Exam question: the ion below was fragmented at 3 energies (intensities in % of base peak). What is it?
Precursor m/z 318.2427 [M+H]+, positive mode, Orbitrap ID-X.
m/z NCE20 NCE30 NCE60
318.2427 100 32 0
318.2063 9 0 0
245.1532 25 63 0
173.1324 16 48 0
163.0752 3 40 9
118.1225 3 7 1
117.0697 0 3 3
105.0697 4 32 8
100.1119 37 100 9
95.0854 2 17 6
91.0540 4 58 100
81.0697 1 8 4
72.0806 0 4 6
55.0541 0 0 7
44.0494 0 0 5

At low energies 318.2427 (C20H32NO2+) dominates the spectrum; 91.0540 (C7H7+) does so at high energies.
1. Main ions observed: 245.1532 C16H21O2+; 173.1324 C13H17+; 163.0752 C10H11O2+; 105.0697 C8H9+; 100.1119 C6H14N+; 95.0854 C7H11+; 91.0540 C7H7+
2. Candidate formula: C20H31NO2
3. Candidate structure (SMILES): CCN(CC)CCOC(=O)C(c1ccccc1)C1CCCCC1
4. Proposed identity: drofenine
